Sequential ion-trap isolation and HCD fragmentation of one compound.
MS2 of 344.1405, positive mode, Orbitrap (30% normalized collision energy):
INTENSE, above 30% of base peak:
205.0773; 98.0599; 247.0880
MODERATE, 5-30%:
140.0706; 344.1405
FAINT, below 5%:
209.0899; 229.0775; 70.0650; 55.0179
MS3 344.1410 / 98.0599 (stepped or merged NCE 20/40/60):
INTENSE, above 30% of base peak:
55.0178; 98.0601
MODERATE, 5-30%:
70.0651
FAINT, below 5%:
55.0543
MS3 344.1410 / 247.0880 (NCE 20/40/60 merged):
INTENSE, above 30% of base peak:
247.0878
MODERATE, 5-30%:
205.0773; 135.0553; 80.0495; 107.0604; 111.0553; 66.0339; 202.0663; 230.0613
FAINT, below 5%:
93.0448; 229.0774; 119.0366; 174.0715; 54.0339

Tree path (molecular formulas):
C18H19FN3O3+, minus C13H11FN2O2 gives C5H8NO+
C18H19FN3O3+, minus C5H7NO gives C13H12FN2O2+
Q: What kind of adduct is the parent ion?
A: [M+H]+
Q: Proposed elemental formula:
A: C18H18FN3O3
Q: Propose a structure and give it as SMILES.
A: O=C(CC1CCCC(=O)N1)Nc1ccc(Oc2ccccc2F)nc1
